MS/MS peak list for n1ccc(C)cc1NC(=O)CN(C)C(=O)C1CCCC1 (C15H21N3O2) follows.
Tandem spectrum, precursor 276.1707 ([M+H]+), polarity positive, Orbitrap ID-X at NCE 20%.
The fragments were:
44.0494 : 104, 109.0758 : 159, 140.1068 : 107, 168.1018 : 999, 258.1600 : 33, 276.1706 : 47
